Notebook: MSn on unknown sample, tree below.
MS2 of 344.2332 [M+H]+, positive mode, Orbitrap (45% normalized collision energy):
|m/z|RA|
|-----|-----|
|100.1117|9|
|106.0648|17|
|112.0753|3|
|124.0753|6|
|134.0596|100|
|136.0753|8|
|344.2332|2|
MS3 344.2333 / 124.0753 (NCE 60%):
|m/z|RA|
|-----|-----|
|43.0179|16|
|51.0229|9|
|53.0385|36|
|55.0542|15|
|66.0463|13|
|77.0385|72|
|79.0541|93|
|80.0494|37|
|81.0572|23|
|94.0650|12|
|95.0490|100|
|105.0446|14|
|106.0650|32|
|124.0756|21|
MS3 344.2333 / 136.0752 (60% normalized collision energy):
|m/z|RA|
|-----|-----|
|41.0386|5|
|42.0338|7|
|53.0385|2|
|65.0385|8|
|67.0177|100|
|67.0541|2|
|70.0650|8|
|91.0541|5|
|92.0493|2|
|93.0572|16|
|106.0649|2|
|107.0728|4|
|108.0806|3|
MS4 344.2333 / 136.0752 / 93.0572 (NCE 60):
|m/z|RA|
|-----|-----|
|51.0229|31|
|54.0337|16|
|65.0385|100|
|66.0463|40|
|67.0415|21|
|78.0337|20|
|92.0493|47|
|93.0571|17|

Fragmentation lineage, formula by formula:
C20H30N3O2+, minus C13H20N2O gives C7H10NO+
C20H30N3O2+, minus C12H20N2O gives C8H10NO+, minus C2H3O gives C6H7N+
Q: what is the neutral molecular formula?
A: C20H29N3O2
Q: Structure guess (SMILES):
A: Cc1ccc(C(=O)N2CCC(C(=O)N3CCC(C)CC3)CC2)c(C)n1
